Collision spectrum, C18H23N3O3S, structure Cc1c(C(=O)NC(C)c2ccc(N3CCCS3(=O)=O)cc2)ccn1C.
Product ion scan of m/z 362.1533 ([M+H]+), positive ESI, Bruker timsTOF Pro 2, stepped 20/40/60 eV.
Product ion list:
104.0567	6
105.0703	2
117.0580	3
122.0607	8
132.0816	20
158.0970	4
160.1128	2
224.0754	100
CCS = 190.8
